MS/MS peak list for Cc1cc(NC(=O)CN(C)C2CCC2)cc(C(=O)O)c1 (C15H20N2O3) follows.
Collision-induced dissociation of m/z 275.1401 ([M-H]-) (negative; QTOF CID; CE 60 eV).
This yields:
**high, > 30 %** 106.065 [C7H8N-]	146.062 [C9H8NO-]
**mid, 5–30 %** 141.104 [C7H13N2O-]
Collision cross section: 180.2
